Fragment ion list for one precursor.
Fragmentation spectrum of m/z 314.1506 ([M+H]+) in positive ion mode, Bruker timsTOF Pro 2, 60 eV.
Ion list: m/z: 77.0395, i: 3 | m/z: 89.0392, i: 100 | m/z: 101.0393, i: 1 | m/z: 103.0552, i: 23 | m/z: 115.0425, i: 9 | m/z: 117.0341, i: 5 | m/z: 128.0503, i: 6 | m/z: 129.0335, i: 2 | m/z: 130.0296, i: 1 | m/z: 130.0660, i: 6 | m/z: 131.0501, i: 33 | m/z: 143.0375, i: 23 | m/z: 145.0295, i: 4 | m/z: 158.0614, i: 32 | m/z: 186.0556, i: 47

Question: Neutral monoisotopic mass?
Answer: 313.1426
Question: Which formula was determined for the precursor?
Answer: C17H20N3O3+
Question: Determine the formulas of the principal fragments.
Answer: 186.0556 C11H8NO2+; 158.0614 C10H8NO+; 143.0375 C9H5NO+; 128.0503 C9H6N+; 115.0425 C8H5N+
Question: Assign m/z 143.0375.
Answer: C9H5NO+
Question: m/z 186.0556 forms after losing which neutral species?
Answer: C6H12N2O
Question: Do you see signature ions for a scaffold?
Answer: 77.0395 = phenyl
Question: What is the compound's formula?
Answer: C17H19N3O3
Question: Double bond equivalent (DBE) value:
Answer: 10
Question: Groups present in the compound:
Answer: amide, benzene ring, pyridine, pyrrolidine
Question: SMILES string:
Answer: CC1CN(C(=O)c2cn(C)c(=O)c3ccccc23)CC1C(N)=O
